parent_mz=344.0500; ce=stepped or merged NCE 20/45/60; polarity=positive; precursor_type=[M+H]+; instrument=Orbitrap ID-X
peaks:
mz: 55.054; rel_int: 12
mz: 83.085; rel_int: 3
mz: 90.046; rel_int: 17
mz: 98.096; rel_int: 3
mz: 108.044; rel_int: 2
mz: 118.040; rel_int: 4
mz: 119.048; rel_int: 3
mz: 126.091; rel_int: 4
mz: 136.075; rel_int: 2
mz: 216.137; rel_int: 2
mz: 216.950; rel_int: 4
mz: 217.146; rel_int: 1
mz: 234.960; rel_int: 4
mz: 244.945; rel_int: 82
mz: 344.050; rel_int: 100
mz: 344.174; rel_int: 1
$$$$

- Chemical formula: C14H18INO
- Compound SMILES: Cc1ccc(C(=O)N2CCCCCC2)cc1I
